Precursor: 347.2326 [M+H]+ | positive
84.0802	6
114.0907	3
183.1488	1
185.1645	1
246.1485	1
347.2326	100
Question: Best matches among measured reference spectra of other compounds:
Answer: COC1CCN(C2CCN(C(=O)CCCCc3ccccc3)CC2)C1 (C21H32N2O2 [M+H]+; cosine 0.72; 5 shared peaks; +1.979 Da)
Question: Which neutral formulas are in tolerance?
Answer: C10H28F2N8O3 (+0.2 ppm), C20H30N2O3 (-0.9 ppm), C15H31ClN6O (+1.5 ppm), C15H30F4N2O2 (+2.8 ppm); 10 CHNOPSFCl formulas within 5 ppm
Question: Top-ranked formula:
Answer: C20H30N2O3
Question: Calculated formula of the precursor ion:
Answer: C20H31N2O3+
Question: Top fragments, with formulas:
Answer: 114.0907 C6H12NO+; 84.0802 C5H10N+
Question: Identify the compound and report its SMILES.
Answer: COc1ccc(CCC(=O)N2CCC(N3CCC(OC)C3)CC2)cc1
Question: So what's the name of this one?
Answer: 3-(4-methoxyphenyl)-1-[4-(3-methoxypyrrolidin-1-yl)piperidin-1-yl]propan-1-one
Question: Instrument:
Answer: Orbitrap ID-X
Question: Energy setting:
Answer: 20% (normalized)
